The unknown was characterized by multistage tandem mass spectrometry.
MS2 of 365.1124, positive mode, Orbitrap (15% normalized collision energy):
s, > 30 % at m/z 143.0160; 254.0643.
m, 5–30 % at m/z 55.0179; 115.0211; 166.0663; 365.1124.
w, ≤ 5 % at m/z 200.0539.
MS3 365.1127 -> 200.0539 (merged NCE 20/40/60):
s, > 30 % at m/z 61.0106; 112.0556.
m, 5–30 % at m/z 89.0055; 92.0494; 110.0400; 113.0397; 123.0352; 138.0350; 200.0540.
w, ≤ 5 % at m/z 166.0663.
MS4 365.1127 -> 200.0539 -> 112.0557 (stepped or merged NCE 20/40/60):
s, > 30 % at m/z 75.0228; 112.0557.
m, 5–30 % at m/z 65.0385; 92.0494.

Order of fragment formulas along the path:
C18H19F2N2O2S+ -(C9H8FNO)-> C9H11FNOS+ -(C3H4OS)-> C6H7FN+
adduct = [M+H]+
formula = C18H18F2N2O2S
smiles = O=C(CCSCCC(=O)Nc1cccc(F)c1)Nc1cccc(F)c1
